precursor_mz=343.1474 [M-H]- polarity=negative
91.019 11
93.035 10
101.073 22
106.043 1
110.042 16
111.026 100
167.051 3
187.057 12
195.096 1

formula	C19H21FN2O3
fragments	187.057 C12H8FO-, 111.026 C6H4FO-, 101.073 C4H9N2O-
smiles	CC(=O)NC(C)(C)C(=O)NCc1ccccc1Oc1ccccc1F
name	2-acetamido-N-{[2-(2-fluorophenoxy)phenyl]methyl}-2-methylpropanamide
instrument	Bruker timsTOF Pro 2
collision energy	60 eV
ccs	185.7
